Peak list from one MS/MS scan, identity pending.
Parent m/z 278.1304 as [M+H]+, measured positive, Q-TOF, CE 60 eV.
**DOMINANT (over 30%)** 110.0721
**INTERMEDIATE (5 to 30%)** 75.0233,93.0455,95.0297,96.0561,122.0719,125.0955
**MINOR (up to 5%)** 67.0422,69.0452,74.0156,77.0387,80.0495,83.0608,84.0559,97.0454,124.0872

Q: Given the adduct [M+H]+, what is the neutral mass? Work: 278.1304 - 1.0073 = 277.1231 Da.
Taking C14H16FN3O2 from the 17 candidates at 10 ppm (+1.7 ppm error, RDBE 8).
Main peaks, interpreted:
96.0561 C4H6N3+, loss of C10H11FO2
95.0297 C6H4F+, loss of C8H13N3O2
77.0387 C6H5+, loss of C8H12FN3O2; phenyl
75.0233 C6H3+, loss of C8H14FN3O2
ID: CC(C)c1cc(NC(=O)COc2ccc(F)cc2)[nH]n1  FORMULA: C14H16FN3O2
